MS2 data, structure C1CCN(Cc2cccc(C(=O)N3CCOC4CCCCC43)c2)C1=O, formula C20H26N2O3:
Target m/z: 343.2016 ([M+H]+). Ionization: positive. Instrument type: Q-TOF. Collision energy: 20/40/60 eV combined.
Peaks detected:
- > 30 %: 202.0868 [C12H12NO2+] 119.0495 [C8H7O+] 343.2020 [C20H27N2O3+]
- 5–30 %: 91.0546 [C7H7+] 98.0603 [C5H8NO+]
- ≤ 5 %: 174.0918 [C11H12NO+] 245.1284 [C14H17N2O2+] 246.1174 135.0444 [C8H7O2+] 125.0156 [C8HN2+]
CCS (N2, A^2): 182.7
